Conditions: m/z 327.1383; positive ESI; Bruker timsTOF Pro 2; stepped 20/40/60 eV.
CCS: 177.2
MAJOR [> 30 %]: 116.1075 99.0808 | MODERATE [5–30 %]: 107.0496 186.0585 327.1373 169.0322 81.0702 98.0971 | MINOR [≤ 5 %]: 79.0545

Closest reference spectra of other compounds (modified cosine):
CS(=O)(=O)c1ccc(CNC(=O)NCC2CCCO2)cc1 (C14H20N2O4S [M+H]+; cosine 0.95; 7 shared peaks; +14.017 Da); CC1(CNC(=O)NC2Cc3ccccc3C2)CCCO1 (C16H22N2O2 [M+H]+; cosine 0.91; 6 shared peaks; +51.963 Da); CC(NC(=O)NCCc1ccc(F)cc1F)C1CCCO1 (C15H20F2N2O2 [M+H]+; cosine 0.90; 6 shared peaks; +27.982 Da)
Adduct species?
[M+H]+
Neutral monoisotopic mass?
326.1300
State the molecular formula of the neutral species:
C15H22N2O4S
Rings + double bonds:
6
Which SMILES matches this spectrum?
CC(NC(=O)NCc1ccc(S(C)(=O)=O)cc1)C1CCCO1
